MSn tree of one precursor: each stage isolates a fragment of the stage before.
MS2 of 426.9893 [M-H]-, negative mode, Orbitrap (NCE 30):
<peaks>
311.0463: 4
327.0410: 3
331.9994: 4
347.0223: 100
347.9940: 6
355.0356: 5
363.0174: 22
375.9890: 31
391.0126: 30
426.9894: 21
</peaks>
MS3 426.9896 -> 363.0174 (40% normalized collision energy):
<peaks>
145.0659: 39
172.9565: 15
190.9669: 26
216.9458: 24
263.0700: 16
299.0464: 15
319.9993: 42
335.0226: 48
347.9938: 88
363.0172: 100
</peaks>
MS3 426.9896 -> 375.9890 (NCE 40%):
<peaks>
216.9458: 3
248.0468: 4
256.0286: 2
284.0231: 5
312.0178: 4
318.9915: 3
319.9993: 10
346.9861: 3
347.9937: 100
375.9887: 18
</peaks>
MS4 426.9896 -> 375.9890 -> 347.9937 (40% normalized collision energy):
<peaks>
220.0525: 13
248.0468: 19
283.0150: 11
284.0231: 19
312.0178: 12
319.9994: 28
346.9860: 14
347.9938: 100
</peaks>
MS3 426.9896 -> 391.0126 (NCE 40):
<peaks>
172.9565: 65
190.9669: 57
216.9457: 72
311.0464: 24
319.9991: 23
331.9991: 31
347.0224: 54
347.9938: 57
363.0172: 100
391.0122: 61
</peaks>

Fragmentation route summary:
C19H14Cl3O5- -(CHClO)-> C18H13Cl2O4-
C19H14Cl3O5- -(CH4Cl)-> C18H10Cl2O5- -(CO)-> C17H10Cl2O4-
C19H14Cl3O5- -(ClH)-> C19H13Cl2O5-
1. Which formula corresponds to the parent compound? C19H15Cl3O5
2. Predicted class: Phenylpropanoids and polyketides / Depsides and depsidones
3. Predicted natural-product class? Polyketides; Aromatic polyketides
4. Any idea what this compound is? Ustin
5. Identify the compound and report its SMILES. Clc1c(O)c(Cl)c(C)c2c1Oc1c(c(C)c(O)c(Cl)c1C(C)=CC)OC2=O
6. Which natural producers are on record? Aspergillus nidulans, Aspergillus unguis
